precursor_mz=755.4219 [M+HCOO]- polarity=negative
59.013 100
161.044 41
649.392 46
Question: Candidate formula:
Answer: C38H62O12
Question: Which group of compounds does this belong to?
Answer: Steroids and steroid derivatives / Steroidal glycosides
Question: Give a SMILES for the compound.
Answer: CC(=O)OC1CC2(C)C3CC=C4C(CC(OC5OC(CO)C(O)C(O)C5O)C(O)C4(C)C)C3(C)CCC2(C)C1C(C)(O)C(=O)CCC(C)(C)O
Question: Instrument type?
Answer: Orbitrap ID-X
Question: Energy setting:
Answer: NCE 20%
